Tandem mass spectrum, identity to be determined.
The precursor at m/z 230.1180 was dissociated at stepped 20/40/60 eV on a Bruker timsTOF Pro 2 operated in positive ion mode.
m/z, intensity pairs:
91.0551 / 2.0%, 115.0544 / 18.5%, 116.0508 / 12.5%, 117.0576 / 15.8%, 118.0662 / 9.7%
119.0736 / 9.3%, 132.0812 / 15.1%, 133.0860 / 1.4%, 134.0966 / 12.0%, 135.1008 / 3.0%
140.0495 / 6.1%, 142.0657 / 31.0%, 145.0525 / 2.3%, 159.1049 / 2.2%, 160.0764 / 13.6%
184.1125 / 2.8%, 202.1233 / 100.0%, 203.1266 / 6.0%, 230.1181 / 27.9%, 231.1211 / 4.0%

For [M+H-CH3OH]+ the neutral molecule weighs 230.1180 + 31.0189 = 261.1369.
Even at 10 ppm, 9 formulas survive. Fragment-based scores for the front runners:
C15H19NO3 +1.7 ppm, 86%
C12H20FNO4 -2.7 ppm, 18%
C10H20ClN5O +5.0 ppm, 15%
C9H20N5O2P +5.7 ppm, 51%
C8H16FN7O2 +7.6 ppm, 56%
Peak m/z 184.1125 is consistent with C13H14N+, a subformula of C15H19NO3 but not of C8H16FN7O2.
Assigned: C15H19NO3; ppm error +1.7; rings + double bonds 7.
Annotated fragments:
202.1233 C13H16NO+, loss of carbon monoxide (CO)
160.0764 C10H10NO+, loss of C4H6O
142.0657 C10H8N+, loss of C4H8O2
134.0966 C9H12N+, loss of C5H4O2
132.0812 C9H10N+, loss of C5H6O2
118.0662 C8H8N+, loss of C6H8O2
117.0576 C8H7N+, loss of C6H9O2
116.0508 C8H6N+, loss of C6H10O2
115.0544 C9H7+, loss of C5H9NO2
Annotated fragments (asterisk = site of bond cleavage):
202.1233 *CCCC(=O)N1CCc2c(C)cccc21
160.0764 *C(=O)N1CCc2c(C)cccc21
134.0966 *N1CCc2c(C)cccc21
132.0812 *N1CCc2c(C)cccc21
Correct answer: COC(=O)CCCC(=O)N1CCc2c(C)cccc21 with formula C15H19NO3
